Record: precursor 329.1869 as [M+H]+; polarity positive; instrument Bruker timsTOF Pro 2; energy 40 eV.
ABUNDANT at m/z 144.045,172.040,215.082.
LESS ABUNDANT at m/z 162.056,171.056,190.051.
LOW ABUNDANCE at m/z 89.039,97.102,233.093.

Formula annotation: C19H24N2O3
Please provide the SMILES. c12ccccc1cc(C(=O)NCCOC1CCCCC1C)[nH]c2=O
